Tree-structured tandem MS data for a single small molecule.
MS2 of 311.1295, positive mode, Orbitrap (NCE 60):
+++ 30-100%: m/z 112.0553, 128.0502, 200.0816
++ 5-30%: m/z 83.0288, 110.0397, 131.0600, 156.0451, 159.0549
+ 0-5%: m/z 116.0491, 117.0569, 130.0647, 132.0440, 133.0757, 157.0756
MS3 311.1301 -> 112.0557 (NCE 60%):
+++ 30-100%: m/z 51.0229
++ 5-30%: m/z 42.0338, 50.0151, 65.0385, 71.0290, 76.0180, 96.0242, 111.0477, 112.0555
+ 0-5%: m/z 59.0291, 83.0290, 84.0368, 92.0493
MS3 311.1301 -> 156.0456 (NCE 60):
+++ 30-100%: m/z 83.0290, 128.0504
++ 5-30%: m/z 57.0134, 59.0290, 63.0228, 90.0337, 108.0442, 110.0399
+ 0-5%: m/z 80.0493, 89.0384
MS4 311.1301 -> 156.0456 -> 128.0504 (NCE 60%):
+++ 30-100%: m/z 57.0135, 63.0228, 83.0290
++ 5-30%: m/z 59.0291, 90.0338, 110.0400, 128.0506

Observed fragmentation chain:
C17H16FN4O+ -(C11H9N3O)-> C6H7FN+
Adduct	[M+H]+
Formula	C17H15FN4O
Smiles	Cc1cc(NC(=O)c2ccc(F)c(C)n2)n(-c2ccccc2)n1
